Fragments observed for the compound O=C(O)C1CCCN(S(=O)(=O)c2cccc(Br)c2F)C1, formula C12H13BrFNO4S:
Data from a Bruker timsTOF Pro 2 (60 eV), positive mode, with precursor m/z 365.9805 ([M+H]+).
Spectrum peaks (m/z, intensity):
#1 172.9409;100 [C6H3BrF+]
#2 142.9501;20
#3 94.0219;16 [C6H3F+]
#4 236.9013;11 [C6H3BrFO2S+]
CCS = 162.7
